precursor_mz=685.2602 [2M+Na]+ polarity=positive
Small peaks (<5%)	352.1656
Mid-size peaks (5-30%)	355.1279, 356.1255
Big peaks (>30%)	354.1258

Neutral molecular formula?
C17H21N3O2S
Ring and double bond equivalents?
9
Instrument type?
Bruker timsTOF Pro 2
Collision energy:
20/40/60 eV combined
Collision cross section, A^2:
254.6
